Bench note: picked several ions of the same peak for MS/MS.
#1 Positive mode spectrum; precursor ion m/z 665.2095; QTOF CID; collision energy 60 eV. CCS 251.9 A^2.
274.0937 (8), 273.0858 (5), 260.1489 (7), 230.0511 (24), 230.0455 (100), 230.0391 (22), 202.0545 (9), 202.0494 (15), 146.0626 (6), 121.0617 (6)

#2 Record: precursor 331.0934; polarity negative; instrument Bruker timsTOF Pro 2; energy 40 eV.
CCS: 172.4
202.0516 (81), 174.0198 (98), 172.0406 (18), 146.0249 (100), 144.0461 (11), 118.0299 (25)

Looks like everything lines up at 332.1011 from 665.2095 as [2M+H]+, 332.1007 from 331.0934 as [M-H]- neutral.
- What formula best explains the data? C16H16N2O6
- What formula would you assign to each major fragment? from the [M-H]- precursor, 202.0516 C11H8NO3-, 174.0198 C9H4NO3-, 172.0406 C10H6NO2-, 146.0249 C8H4NO2-, 144.0461 C9H6NO-
- Identified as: 3-{1-[5-(2,3-dihydro-1,4-benzodioxin-6-yl)-1,3-oxazol-4-yl]-N-methylformamido}propanoic acid
- Assigned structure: CN(CCC(=O)O)C(=O)c1ncoc1-c1ccc2c(c1)OCCO2
